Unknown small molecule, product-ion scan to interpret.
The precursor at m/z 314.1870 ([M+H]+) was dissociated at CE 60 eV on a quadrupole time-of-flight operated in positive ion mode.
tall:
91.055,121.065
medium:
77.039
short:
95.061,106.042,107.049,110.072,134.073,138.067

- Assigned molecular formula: C18H23N3O2
- Give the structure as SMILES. COc1cccc(C2(C(=O)Nc3cnn(C)c3C)CCCC2)c1
